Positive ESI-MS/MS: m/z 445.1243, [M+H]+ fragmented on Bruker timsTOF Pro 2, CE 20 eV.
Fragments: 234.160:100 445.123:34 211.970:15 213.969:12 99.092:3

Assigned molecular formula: C21H25BrN4O2
Major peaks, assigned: 234.160 C13H20N3O+; 211.970 C8H7BrNO+
Groups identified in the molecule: amide, tertiary amine, benzene ring, pyridine, piperazine, aryl bromide
Annotation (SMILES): Cc1ccc(Br)c(CC(=O)N2CCN(CC(=O)NCc3ccccc3)CC2)n1
Name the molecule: N-benzyl-2-{4-[2-(3-bromo-6-methylpyridin-2-yl)acetyl]piperazin-1-yl}acetamide
